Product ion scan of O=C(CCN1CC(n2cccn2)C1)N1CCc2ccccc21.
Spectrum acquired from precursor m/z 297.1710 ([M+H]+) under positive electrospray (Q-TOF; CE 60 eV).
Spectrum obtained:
Minor: m/z 77.0386 / 81.0449 / 146.0968 / 131.0711 / 105.0705 / 108.0683 / 115.0544
Intermediate: m/z 118.0652 / 146.0605 / 68.0496 / 117.0576 / 91.0543 / 132.0816 / 101.0391 / 107.0609 / 120.0822
Dominant: m/z 128.0497
Ion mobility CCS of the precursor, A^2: 174.4
